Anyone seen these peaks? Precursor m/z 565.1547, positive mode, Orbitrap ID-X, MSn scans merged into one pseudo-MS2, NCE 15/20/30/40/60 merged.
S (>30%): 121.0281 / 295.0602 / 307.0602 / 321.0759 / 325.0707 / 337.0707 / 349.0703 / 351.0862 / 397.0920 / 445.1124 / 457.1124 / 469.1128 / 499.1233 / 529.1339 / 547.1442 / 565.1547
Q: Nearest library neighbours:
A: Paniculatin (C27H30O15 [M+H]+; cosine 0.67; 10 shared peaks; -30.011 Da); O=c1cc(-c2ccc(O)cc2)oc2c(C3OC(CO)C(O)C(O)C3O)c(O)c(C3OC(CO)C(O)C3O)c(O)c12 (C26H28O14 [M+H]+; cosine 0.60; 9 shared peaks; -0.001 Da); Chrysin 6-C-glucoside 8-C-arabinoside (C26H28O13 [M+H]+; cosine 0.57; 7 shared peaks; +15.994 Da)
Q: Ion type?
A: [M+H]+
Q: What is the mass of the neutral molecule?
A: 564.1479
Q: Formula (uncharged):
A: C26H28O14
Q: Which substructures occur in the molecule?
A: phenol; alcohol; benzene ring
Q: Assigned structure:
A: O=c1cc(-c2ccc(O)cc2)oc2c(C3OCC(O)C(O)C3O)c(O)c(C3OC(CO)C(O)C(O)C3O)c(O)c12
Q: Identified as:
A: Vicenin 3
